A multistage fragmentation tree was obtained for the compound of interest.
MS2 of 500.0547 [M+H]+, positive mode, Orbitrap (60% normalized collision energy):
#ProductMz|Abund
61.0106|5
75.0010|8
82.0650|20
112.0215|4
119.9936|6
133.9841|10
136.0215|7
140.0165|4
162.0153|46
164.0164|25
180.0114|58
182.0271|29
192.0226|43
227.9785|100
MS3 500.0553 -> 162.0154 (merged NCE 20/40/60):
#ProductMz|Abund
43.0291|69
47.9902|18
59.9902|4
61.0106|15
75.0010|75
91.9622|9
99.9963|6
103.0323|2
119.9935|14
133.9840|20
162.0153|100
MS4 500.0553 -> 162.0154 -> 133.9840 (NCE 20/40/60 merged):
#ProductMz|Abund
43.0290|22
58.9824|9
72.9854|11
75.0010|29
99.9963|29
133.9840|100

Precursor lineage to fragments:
C18H22N5O4S4+ -(C14H14N2O4S2)-> C4H8N3S2+ -(C2H4)-> C2H4N3S2+
Formula: C18H21N5O4S4
Smiles: CCSc1nnc(NC(=O)C2CCN(S(=O)(=O)c3ccc4c(c3)sc(=O)n4C)CC2)s1
